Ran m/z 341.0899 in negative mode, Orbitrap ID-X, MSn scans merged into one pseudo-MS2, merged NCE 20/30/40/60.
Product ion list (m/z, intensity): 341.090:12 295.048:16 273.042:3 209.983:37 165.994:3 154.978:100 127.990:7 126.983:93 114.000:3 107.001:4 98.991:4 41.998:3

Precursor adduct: [M-H]-. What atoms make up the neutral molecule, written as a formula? C15H19ClN2O5. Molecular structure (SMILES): CCOC(=O)CNC(=O)c1cnc(OC2CCOCC2)c(Cl)c1.
